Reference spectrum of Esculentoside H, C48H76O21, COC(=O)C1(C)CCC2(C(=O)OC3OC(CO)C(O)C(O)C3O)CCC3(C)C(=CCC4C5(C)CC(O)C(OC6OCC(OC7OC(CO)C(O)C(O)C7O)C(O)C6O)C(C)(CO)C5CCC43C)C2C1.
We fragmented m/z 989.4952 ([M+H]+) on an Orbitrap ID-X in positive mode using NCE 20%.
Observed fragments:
115.039 438 C5H7O3+
145.049 461 C6H9O4+
187.149 749
295.101 438 C11H19O9+
451.320 536
479.317 679
497.328 999
515.337 565
